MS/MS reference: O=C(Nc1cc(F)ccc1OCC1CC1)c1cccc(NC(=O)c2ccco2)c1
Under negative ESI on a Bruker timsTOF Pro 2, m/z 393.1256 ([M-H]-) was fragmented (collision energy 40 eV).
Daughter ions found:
strong (>30%): 270.044 152.015
medium (5-30%): 338.070 325.102 294.056 185.048
weak (<5%): 269.038 226.031
CCS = 215.6
